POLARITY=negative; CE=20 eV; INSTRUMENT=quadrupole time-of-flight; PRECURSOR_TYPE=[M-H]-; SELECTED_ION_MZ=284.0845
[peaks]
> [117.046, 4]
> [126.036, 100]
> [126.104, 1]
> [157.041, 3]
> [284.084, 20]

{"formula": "C15H12FN3O2", "rdbe": "11", "smiles": "c1ccc(F)c(NC(=O)Cn2ncc3ccccc32)c1O"}
